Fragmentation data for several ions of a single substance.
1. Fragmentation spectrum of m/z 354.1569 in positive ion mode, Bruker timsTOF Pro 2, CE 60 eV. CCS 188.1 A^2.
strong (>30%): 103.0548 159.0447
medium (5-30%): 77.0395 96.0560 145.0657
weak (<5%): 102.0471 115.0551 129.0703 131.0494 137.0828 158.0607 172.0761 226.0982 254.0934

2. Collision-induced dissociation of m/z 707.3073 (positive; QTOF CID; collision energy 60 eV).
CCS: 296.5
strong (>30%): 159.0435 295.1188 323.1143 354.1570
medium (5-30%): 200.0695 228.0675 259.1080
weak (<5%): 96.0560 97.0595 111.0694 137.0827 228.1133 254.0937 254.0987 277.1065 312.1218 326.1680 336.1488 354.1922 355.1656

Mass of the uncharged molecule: 353.1496 from 354.1569 as [M+H]+; 353.1500 from 707.3073 as [2M+H]+.
Question: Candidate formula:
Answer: C18H19N5O3
Question: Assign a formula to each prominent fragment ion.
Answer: from the [2M+H]+ precursor, 354.1570 C18H20N5O3+; 323.1143 C17H15N4O3+; 295.1188 C16H15N4O2+; 259.1080 C14H15N2O3+; 159.0435 C10H7O2+
Question: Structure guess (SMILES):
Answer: O=C(c1cc2cc(C)ccc2o1)N1Cc2nnc(C)n2CC1C(=O)NC
Question: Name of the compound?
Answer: N,3-dimethyl-7-(5-methyl-1-benzofuran-2-carbonyl)-5H,6H,7H,8H-[1,2,4]triazolo[4,3-a]pyrazine-6-carboxamide
